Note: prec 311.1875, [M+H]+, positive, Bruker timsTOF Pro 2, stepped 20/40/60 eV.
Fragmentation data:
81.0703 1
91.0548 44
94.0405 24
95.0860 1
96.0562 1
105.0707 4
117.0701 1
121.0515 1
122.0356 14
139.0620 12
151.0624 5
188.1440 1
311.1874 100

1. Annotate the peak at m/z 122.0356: C5H4N3O+
2. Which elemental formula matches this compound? C18H22N4O
3. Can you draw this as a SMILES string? Nc1nccnc1C(=O)NC(Cc1ccccc1)C1CCCC1
